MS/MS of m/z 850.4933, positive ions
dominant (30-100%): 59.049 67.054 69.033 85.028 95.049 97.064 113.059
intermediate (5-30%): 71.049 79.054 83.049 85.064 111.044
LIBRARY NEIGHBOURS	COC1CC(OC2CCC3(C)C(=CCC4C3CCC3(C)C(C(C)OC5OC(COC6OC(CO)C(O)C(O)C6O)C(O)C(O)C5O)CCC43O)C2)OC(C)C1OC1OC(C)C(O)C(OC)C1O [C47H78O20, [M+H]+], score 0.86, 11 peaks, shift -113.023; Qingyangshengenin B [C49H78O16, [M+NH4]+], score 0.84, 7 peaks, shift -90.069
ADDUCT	[M+NH4]+
FORMULA	C45H68O14
CLASS	Lipids and lipid-like molecules > Steroids and steroid derivatives > Steroid esters
GROUPS	ester, ketone, alcohol, methoxy, epoxide, steroid-type tetracycle
SMILES	CC=C(C)C(=O)OC1C2C3(C)CCC(OC4CC(OC)C(OC5OC(C)C(O)C(OC)C5O)C(C)O4)CC3CCC23OC32CCC(C(C)=O)C2(C)C1OC(=O)C(C)=CC
NAME	Marsdenoside B
MAIN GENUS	Marsdenia
INSTRUMENT	Orbitrap ID-X
COLLISION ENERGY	60% (normalized)
